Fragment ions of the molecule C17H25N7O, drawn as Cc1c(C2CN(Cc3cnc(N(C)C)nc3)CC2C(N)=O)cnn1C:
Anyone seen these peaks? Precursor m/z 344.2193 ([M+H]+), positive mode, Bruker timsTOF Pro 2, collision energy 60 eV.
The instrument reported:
[136.0876,100] C7H10N3+; [109.0766,34] C6H9N2+; [107.0610,16] C6H7N2+; [119.0611,13] C7H7N2+; [95.0610,10] C5H7N2+
[121.0641,7]; [96.0686,5] C5H8N2+; [82.0662,4] C5H8N+; [94.0530,3] C5H6N2+; [80.0504,3] C5H6N+
[93.0455,3] C5H5N2+; [81.0457,3] C4H5N2+; [78.0348,3] C5H4N+; [68.0505,2] C4H6N+; [69.0459,2] C3H5N2+
[83.0613,2] C4H7N2+
CCS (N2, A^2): 188.9
